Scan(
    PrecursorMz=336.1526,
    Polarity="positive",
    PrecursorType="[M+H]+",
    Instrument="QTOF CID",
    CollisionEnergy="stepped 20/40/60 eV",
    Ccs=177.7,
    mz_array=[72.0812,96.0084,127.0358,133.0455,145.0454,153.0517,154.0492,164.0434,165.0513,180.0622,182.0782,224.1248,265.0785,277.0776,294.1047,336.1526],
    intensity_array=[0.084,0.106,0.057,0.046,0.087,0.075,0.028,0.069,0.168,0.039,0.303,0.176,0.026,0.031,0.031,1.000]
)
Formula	C17H19F2N3O2
Smiles	CC(C)N1CCC(NC(=O)c2ccon2)C1c1ccc(F)c(F)c1
